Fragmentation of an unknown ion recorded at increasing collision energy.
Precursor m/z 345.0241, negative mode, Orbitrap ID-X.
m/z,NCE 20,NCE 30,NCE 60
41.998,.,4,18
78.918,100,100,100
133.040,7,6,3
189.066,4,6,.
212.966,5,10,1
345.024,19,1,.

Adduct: [M-H]-
Formula: C16H15BrN2O2
Smiles: O=C(CCc1ccccc1)NNC(=O)c1ccccc1Br
